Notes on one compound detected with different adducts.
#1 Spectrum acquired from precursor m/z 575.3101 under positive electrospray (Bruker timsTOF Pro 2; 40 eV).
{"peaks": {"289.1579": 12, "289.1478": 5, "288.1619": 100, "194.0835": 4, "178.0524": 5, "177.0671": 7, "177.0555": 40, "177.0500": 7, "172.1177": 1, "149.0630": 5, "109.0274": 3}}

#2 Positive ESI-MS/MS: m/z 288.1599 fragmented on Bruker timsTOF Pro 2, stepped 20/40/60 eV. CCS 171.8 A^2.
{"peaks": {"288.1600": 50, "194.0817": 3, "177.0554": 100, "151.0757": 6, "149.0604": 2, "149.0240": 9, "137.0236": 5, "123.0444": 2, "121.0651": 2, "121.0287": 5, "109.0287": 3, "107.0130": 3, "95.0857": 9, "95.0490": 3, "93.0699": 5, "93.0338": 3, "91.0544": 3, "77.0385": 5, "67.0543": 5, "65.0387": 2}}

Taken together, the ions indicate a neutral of 287.1514 from 575.3101 as [2M+H]+, 287.1526 from 288.1599 as [M+H]+.
Question: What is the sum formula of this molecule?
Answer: C17H21NO3
Question: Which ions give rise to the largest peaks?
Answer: from the [2M+H]+ precursor, 288.1619 C17H22NO3+, 177.0555 C10H9O3+, 109.0274 C6H5O2+
Question: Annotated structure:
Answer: O=C(NCC1CC=CCC1)c1ccc2c(c1)OCCCO2
Question: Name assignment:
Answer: N-[(cyclohex-3-en-1-yl)methyl]-3,4-dihydro-2H-1,5-benzodioxepine-7-carboxamide
